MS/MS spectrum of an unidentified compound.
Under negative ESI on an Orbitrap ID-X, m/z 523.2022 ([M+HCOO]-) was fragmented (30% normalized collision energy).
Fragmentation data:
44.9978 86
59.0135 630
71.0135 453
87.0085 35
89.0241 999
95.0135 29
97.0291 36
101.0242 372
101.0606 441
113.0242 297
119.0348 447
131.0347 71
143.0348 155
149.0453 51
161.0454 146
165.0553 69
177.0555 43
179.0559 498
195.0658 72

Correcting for [M+HCOO]-, the parent compound comes out at 523.2022 - 44.9982 = 478.2040 Da.
The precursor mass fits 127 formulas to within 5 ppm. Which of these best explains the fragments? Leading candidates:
C26H36ClO4P 0.0 ppm, 100%
C18H26N10O6 +0.7 ppm, 100%
C21H34O12 -2.2 ppm, 100%
Coverage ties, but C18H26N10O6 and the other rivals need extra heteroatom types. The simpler C21H34O12 is right (-2.2 ppm; RDBE 5).
Fragment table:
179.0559 C6H11O6-, loss of C16H24O8
119.0348 C4H7O4-, loss of C18H28O10
89.0241 C3H5O3-, loss of C19H30O11
71.0135 C3H3O2-, loss of C19H32O12
59.0135 C2H3O2-, loss of C20H32O12; acetate or sugar cross-ring ion
Substructure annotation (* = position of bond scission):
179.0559 *OC1OC(CO)C(O)C(O)C1O
119.0348 *OC(CO)C(O)C(*)O
Assigned: Kanokoside B / C21H34O12 / CC(C)CC(=O)OC1OC=C(COC2OC(CO)C(O)C(O)C2O)C2CC(O)C(O)(CO)C12
Isomeric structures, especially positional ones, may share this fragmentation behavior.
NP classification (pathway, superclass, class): Terpenoids; Monoterpenoids
